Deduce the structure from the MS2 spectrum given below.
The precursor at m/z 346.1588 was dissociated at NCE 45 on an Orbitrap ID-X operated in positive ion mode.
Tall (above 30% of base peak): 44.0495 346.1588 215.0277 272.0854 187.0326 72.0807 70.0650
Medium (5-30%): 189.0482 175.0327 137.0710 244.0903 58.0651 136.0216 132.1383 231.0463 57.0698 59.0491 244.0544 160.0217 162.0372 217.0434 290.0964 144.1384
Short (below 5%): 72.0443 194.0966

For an [M+H]+ ion, the uncharged species has mass 346.1588 - 1.0073 = 345.1515 Da.
Entry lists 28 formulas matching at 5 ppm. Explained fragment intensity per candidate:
C12H22F3N3O5 +1.1 ppm, 92%
C18H23N3O2S +1.2 ppm, 100%
C10H19N9O5 +1.8 ppm, 97%
A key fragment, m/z 136.0216, matches C7H6NS+ derived from C18H23N3O2S and has no counterpart in C10H19N9O5.
Chosen: C18H23N3O2S. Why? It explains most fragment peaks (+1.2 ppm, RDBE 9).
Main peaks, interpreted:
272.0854 C14H14N3OS+, loss of C4H10O
215.0277 C11H7N2OS+, loss of C7H17NO
189.0482 C10H9N2S+, loss of C8H15NO2
187.0326 C10H7N2S+, loss of C8H17NO2
72.0807 C4H10N+, loss of C14H14N2O2S
70.0650 C4H8N+, loss of C14H16N2O2S
44.0495 C2H6N+, loss of C16H18N2O2S
Give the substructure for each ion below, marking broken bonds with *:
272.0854 *CCCN1CC(=O)C(c2nc3ccccc3s2)=C1N
In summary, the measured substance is CCCCOCCCN1CC(=O)C(c2nc3ccccc3s2)=C1N, of composition C18H23N3O2S.
